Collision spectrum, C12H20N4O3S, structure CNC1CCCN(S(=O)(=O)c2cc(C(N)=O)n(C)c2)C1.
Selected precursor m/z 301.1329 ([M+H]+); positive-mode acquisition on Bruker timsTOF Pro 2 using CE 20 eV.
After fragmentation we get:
187.0176:367
216.0445:122
270.0911:1000
301.1332:571
Ion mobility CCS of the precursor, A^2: 171.8
